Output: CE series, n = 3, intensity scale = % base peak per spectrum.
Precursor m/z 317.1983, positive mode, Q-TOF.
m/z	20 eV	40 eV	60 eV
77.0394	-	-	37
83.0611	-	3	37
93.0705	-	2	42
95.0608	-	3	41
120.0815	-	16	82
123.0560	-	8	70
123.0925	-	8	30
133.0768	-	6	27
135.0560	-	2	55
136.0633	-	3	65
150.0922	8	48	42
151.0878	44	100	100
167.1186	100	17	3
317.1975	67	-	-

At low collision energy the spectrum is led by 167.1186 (C9H15N2O+); at high energy, 151.0878 (C8H11N2O+) takes over.
Adduct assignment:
[M+H]+
What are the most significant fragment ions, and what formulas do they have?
167.1186 C9H15N2O+, 151.0878 C8H11N2O+, 150.0922 C9H12NO+, 136.0633 C7H8N2O+, 135.0560 C7H7N2O+, 133.0768 C8H9N2+, 123.0925 C7H11N2+, 123.0560 C6H7N2O+
Chemical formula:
C17H24N4O2
Proposed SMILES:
COc1c(C)cnc(CNC(=O)c2c(C)n[nH]c2C(C)C)c1C
